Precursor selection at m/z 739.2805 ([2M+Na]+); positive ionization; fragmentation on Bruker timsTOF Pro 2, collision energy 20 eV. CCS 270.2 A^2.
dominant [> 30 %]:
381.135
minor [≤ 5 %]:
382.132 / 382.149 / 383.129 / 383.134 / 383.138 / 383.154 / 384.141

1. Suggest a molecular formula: C18H22N4O2S
